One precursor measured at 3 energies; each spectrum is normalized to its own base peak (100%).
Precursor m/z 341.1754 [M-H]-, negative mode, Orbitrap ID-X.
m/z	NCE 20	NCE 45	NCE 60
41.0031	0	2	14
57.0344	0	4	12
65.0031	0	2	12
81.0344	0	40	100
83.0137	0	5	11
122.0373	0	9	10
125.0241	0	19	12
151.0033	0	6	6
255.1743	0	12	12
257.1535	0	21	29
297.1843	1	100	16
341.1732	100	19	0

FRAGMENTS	297.1843 C20H25O2-, 125.0241 C6H5O3-, 122.0373 C7H6O2-, 81.0344 C5H5O-, 57.0344 C3H5O-, 41.0031 C2HO-
FORMULA	C21H26O4
CLASS	Organooxygen compounds / Carbonyl compounds
SMILES	O=C(CCCCCCCCc1ccccc1)c1c(O)cc(O)cc1O
NAME	9-phenyl-1-(2,4,6-trihydroxyphenyl)nonan-1-one
